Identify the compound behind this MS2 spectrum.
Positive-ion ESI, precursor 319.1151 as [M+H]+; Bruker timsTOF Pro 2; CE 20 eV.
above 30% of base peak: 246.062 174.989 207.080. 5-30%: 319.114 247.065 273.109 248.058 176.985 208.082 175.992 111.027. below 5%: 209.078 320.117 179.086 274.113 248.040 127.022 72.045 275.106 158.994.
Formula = C13H22N2O3S2
Smiles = Cc1cc(S(=O)(=O)NC(C(=O)N(C)C)C(C)C)c(C)s1
Name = 2-(2,5-dimethylthiophene-3-sulfonamido)-N,N,3-trimethylbutanamide
